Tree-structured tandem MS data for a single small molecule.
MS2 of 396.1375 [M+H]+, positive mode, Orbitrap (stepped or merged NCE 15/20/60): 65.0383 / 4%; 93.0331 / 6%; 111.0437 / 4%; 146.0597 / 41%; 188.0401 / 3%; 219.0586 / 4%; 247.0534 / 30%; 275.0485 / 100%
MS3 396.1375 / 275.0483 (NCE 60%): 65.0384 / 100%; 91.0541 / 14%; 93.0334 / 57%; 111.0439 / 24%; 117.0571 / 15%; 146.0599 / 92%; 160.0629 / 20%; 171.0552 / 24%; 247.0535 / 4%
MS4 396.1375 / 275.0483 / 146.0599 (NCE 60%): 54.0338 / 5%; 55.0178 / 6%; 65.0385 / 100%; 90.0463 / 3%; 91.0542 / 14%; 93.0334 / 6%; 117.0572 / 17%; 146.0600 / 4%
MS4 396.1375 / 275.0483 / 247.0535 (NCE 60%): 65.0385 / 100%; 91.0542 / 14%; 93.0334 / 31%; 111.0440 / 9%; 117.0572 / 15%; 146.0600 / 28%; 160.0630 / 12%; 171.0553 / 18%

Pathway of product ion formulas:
C21H22N3O3S+, minus C8H11N gives C13H11N2O3S+, minus C4H3NO2S gives C9H8NO+
C21H22N3O3S+, minus C8H11N gives C13H11N2O3S+, minus CO gives C12H11N2O2S+
Q: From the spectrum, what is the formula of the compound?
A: C21H21N3O3S
Q: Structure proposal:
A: COc1ccccc1-n1ccnc(SCC(=O)Nc2cc(C)ccc2C)c1=O
